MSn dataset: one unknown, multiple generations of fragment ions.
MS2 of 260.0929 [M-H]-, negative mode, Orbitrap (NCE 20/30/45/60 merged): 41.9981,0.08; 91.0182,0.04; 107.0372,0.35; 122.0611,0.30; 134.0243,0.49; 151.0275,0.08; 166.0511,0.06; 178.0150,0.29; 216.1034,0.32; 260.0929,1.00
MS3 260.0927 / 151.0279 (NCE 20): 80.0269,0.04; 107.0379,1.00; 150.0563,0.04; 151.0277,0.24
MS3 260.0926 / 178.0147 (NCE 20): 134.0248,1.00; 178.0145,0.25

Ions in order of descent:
C14H14NO4-, minus C7H9O gives C7H5NO3-
C14H14NO4-, minus C6H10 gives C8H4NO4-
FORMULA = C14H15NO4
SMILES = COc1cc(NC(=O)C2CC=CC2)ccc1C(=O)O
NAME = 4-(cyclopent-3-ene-1-amido)-2-methoxybenzoic acid
